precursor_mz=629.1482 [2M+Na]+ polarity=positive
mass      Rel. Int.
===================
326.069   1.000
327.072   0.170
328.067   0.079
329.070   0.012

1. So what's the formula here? C13H13N5O2S
2. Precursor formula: C26H26N10NaO4S2+
3. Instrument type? Bruker timsTOF Pro 2
4. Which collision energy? 20 eV
5. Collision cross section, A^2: 237.7
